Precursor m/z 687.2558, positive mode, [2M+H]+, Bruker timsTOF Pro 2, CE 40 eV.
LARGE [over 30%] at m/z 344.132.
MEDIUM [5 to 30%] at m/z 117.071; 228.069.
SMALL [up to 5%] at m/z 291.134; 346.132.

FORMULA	C19H21NO3S
FRAGMENTS	344.132 C19H22NO3S+, 228.069 C10H14NO3S+, 117.071 C9H9+
GROUPS	amide, sulfone, benzene ring
SMILES	CCS(=O)(=O)c1cccc(C(=O)N(C)C2Cc3ccccc3C2)c1
